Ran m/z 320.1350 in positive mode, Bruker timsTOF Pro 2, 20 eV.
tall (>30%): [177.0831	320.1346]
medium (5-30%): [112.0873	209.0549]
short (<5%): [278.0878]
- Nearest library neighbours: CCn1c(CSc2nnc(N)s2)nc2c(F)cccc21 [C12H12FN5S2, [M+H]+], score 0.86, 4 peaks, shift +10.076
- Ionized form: [M+H]+
- Possible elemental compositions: C13H21NO8 (+3.2 ppm), C15H18FN5S (+3.2 ppm), C17H16F3N3 (-6.0 ppm); 39 CHNOPSFCl formulas within 10 ppm
- MolecularFormula: C15H18FN5S
- Assigned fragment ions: 209.0549 C10H10FN2S+; 177.0831 C10H10FN2+; 112.0873 C5H10N3+
- Suggested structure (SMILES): CCn1c(CSc2nncn2C(C)C)nc2c(F)cccc21
- Which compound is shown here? 1-ethyl-4-fluoro-2-({[4-(propan-2-yl)-4H-1,2,4-triazol-3-yl]sulfanyl}methyl)-1H-1,3-benzodiazole
